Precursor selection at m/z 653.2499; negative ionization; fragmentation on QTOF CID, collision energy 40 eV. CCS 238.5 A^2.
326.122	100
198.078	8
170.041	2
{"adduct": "[2M-H]-", "formula": "C16H19F2NO4", "precursor_ion": "C32H37F4N2O8-", "smiles": "Cc1cc(F)c(C(=O)NCC(C(=O)O)C2CCOCC2)c(F)c1"}
